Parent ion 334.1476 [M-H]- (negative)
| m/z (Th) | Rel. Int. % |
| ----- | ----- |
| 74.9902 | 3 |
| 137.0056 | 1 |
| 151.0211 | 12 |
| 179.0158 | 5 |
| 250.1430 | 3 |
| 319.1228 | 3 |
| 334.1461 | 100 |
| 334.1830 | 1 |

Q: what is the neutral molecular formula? C18H25NO3S
Annotated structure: CCCCC(CC)CN1C(=O)C(O)=C(C(C)=O)C1c1cccs1
Which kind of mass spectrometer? Orbitrap ID-X
Which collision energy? NCE 20
